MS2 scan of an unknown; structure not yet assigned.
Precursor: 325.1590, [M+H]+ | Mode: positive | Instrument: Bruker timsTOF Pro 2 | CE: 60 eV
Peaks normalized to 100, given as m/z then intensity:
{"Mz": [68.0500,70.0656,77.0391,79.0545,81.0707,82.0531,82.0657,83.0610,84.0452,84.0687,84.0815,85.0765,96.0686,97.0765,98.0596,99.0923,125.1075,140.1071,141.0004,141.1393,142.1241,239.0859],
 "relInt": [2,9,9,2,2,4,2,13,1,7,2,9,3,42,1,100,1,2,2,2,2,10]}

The [M+H]+ assignment implies a neutral mass of 325.1590 - 1.0073 = 324.1517 Da.
Of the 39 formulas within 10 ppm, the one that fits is C16H24N2O3S (+3.0 ppm, RDBE 6).
Observed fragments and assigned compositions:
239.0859 C11H15N2O2S+, loss of C5H10O
99.0923 C5H11N2+, loss of C11H14O3S
97.0765 C5H9N2+, loss of C11H16O3S
85.0765 C4H9N2+, loss of C12H16O3S
83.0610 C4H7N2+, loss of C12H18O3S
77.0391 C6H5+, loss of C10H20N2O3S; phenyl
70.0656 C4H8N+, loss of C12H17NO3S
Structural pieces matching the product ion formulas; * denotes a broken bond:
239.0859 *CN1CCN(S(=O)(=O)c2ccccc2)CC1
99.0923 *CN1CCN(*)CC1
97.0765 *CN1CCN(*)CC1
85.0765 *N1CCN(*)CC1
The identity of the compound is O=S(=O)(c1ccccc1)N1CCN(CCC2CCCO2)CC1, formula C16H24N2O3S.
